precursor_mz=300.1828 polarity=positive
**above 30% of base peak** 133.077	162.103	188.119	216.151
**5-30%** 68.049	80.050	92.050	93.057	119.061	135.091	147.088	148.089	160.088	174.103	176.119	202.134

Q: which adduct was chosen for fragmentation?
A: [M+H]+
Q: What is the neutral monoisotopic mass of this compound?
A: 299.1746
Q: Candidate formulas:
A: C13H22FN5O2 (-0.8 ppm), C16H21N5O (+3.1 ppm), C10H23F2N5O3 (-4.6 ppm), C12H27ClFN3O2 (-6.9 ppm), C13H25N5OS (-8.2 ppm); 15 CHNOPSFCl formulas within 10 ppm
Q: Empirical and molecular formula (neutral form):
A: C16H21N5O
Q: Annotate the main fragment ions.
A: 216.151 C13H18N3+, 188.119 C11H14N3+, 174.103 C10H12N3+, 162.103 C9H12N3+, 133.077 C8H9N2+
Q: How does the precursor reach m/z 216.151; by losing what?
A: C3H4N2O
Q: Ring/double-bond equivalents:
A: 9
Q: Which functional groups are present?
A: piperidine; pyrimidine
Q: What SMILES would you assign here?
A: Cc1cc(N2CCCC(c3nc(C)no3)C2)nc(C2CC2)n1
Q: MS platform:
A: Bruker timsTOF Pro 2
Q: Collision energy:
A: 60 eV
Q: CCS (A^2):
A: 169.4
